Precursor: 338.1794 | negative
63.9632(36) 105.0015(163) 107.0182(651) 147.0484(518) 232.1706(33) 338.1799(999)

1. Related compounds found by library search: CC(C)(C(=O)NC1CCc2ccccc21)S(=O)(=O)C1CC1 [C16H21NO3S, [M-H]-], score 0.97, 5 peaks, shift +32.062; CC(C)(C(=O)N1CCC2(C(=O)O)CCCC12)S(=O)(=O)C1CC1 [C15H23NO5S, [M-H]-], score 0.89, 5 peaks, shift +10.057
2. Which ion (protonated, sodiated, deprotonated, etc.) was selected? [M-H]-
3. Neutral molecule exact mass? 339.1868
4. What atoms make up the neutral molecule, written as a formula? C18H29NO3S
5. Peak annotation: 147.0484 C6H11O2S-; 107.0182 C3H7O2S-; 105.0015 C3H5O2S-
6. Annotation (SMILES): CC(C)(C(=O)NCC1C2CC3CC(C2)CC1C3)S(=O)(=O)C1CC1
7. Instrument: Bruker timsTOF Pro 2
8. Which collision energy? 20/40/60 eV combined
9. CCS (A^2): 185.7
